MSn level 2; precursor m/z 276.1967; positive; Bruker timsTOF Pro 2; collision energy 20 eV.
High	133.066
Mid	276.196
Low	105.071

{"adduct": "[M+H]+", "neutral_mass": "275.1885", "formula": "C17H25NO2", "rdbe": "6", "smiles": "Cc1ccc(C(=O)NC(C)CCC2CCCO2)c(C)c1"}
